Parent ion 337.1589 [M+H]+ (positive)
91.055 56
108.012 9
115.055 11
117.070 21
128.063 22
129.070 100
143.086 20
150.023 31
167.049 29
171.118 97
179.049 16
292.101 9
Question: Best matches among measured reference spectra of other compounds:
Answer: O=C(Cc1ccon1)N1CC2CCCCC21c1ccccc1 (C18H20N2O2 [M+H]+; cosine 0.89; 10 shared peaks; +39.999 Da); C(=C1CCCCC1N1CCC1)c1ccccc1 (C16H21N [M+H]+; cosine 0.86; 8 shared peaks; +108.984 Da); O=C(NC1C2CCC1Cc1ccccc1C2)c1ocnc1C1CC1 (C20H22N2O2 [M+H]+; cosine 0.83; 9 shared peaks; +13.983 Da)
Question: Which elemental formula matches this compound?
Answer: C17H24N2O3S
Question: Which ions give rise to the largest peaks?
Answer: 171.118 C13H15+, 129.070 C10H9+, 91.055 C7H7+
Question: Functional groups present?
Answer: amide, sulfonamide, benzene ring
Question: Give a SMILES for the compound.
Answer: CN(C)S(=O)(=O)CC(=O)N1CC2CCCCC21c1ccccc1
Question: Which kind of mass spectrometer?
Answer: Bruker timsTOF Pro 2
Question: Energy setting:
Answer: stepped 20/40/60 eV
Question: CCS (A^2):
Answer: 174.0
